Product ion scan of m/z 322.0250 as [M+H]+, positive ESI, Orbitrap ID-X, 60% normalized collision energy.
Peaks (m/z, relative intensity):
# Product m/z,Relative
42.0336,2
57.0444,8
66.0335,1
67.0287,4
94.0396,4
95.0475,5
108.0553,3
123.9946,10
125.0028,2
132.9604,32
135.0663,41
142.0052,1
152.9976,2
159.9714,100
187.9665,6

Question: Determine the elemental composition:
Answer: C13H9Cl2N5O
Question: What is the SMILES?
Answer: Cc1nnc2ccc(C(=O)Nc3cccc(Cl)c3Cl)nn12
